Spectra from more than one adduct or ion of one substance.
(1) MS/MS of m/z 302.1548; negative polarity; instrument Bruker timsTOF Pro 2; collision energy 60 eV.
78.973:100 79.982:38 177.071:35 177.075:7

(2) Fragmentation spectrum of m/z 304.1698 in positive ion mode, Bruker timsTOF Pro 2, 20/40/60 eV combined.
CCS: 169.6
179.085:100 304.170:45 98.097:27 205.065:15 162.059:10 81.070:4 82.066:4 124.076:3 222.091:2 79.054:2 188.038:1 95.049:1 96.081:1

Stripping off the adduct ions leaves 303.1621 from 302.1548 as [M-H]-, 303.1625 from 304.1698 as [M+H]+.
{"formula": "C13H25N3O3S", "fragments": "from the [M-H]- precursor, 177.071 C6H13N2O2S-, 79.982 H2NO2S-, 78.973 HNO2S-", "smiles": "O=S(N)(=O)CC1CCN(C(=O)NC2CCC(C)C2)CC1"}
